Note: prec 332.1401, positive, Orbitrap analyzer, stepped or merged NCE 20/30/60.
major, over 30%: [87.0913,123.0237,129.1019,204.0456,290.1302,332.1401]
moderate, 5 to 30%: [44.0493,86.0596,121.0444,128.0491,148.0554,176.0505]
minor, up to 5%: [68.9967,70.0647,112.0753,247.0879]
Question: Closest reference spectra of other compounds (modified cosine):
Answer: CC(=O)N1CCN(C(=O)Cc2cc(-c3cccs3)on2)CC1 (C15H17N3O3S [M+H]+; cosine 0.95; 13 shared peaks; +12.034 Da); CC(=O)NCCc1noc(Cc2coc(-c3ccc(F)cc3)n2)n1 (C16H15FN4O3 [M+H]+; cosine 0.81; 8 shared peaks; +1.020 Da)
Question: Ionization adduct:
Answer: [M+H]+
Question: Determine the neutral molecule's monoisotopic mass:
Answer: 331.1332
Question: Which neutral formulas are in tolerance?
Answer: C13H17N9S (+0.2 ppm), C17H18FN3O3 (-1.2 ppm), C12H19ClFN7O (+1.4 ppm), C11H24Cl2FN5O (-4.1 ppm), C15H18ClN7 (+4.8 ppm); 30 CHNOPSFCl formulas within 5 ppm
Question: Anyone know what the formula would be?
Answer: C17H18FN3O3
Question: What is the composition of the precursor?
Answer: C17H19FN3O3+
Question: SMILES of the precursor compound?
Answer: CC(=O)N1CCN(C(=O)Cc2cc(-c3ccc(F)cc3)on2)CC1
